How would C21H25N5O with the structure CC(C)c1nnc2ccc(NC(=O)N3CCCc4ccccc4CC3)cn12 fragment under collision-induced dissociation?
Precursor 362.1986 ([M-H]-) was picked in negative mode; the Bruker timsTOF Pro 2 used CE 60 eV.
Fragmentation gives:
105.072 = 0.04 C8H9-
106.066 = 0.09
107.048 = 0.02
131.060 = 0.02 C8H7N2-
132.045 = 0.02
159.069 = 0.04 C8H7N4-
160.076 = 0.13 C10H10NO-
173.083 = 0.07 C9H9N4-
175.099 = 1.00 C9H11N4-
CCS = 197.9
